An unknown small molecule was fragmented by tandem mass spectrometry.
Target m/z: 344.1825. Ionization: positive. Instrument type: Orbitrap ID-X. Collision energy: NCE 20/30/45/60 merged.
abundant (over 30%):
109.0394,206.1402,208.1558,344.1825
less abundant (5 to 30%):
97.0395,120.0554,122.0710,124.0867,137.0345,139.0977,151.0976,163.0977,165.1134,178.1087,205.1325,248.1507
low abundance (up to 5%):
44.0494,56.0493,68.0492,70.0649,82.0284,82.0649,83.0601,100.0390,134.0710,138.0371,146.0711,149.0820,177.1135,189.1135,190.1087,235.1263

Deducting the [M+H]+ adduct from the precursor gives 344.1825 - 1.0073 = 343.1752 Da.
There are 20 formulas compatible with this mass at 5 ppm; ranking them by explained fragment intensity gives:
C16H21N7O2 -1.3 ppm, 96%
C13H22FN7O3 -4.6 ppm, 96%
C15H25N3O6 +2.6 ppm, 33%
C16H29N3OS2 +0.1 ppm, 28%
C11H21F4N7O +2.5 ppm, 14%
Tie-break: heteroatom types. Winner C16H21N7O2 (-1.3 ppm, RDBE 10); runner-up C13H22FN7O3 needs more element kinds.
Given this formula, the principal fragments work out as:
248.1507 C12H18N5O+, loss of C4H4N2O
208.1558 C10H18N5+, loss of C6H4N2O2
206.1402 C10H16N5+, loss of C6H6N2O2
165.1134 C8H13N4+, loss of C8H9N3O2
163.0977 C8H11N4+, loss of C8H11N3O2
151.0976 C7H11N4+, loss of C9H11N3O2
137.0345 C6H5N2O2+, loss of C10H17N5
109.0394 C5H5N2O+, loss of C11H17N5O
97.0395 C4H5N2O+, loss of C12H17N5O
Cleaved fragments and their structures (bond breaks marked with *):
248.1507 *CC(=O)N1CCN(c2ccc(N(C)C)nn2)CC1
208.1558 *N1CCN(c2ccc(N(C)C)nn2)CC1
206.1402 *N1CCN(c2ccc(N(C)C)nn2)CC1
137.0345 *C(=O)COc1ncccn1
Formula C16H21N7O2 - structure CN(C)c1ccc(N2CCN(C(=O)COc3ncccn3)CC2)nn1.
